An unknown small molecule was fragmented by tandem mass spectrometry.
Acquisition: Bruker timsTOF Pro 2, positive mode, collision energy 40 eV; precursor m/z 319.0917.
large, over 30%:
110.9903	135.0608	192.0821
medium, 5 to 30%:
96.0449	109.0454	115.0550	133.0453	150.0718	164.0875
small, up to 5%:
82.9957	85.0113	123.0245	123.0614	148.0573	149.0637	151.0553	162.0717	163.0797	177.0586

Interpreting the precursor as [M+H]+ gives M = 319.0917 - 1.0073, i.e. 318.0844 Da.
Neutral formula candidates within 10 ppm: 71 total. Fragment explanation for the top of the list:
C13H16F2N2O3S -1.7 ppm, 100%
C16H15FN2O2S +1.9 ppm, 100%
C11H16ClFN6S +4.6 ppm, 100%
C13H13F3N2O4 +5.3 ppm, 100%
Tie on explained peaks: C16H15FN2O2S vs C13H13F3N2O4. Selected C16H15FN2O2S at +1.9 ppm, RDBE 10.
Candidate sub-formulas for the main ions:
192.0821 C11H11FNO+, loss of C5H5NOS
164.0875 C10H11FN+, loss of C6H5NO2S
135.0608 C9H8F+, loss of C7H8N2O2S
133.0453 C9H6F+, loss of C7H10N2O2S
110.9903 C5H3OS+, loss of C11H13FN2O
Candidate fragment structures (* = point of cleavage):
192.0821 *C1CC(=O)N(C)C1c1ccc(F)cc1
110.9903 *C(=O)c1ccsc1
Here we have N-[2-(4-fluorophenyl)-1-methyl-5-oxopyrrolidin-3-yl]thiophene-3-carboxamide, C16H15FN2O2S, whose SMILES is CN1C(=O)CC(NC(=O)c2ccsc2)C1c1ccc(F)cc1.
